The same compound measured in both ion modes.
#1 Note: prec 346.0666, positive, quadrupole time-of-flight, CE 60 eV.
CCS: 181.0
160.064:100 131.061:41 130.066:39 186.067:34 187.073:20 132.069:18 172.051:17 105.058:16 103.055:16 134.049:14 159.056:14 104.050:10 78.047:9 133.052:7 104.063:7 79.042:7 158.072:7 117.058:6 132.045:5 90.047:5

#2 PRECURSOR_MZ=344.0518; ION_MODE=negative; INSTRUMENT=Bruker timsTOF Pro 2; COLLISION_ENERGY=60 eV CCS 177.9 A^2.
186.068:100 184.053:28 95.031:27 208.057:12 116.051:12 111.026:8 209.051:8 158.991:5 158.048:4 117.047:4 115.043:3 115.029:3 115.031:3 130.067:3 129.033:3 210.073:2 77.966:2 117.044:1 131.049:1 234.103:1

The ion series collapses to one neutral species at 345.0593 from 346.0666 as [M+H]+; 345.0591 from 344.0518 as [M-H]-.
Formula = C16H12FN3O3S
Fragments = from the [M-H]- precursor, 186.068 C10H8N3O-, 95.031 C6H4F-
Smiles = O=c1ccc(-c2cccc(NS(=O)(=O)c3ccc(F)cc3)c2)n[nH]1
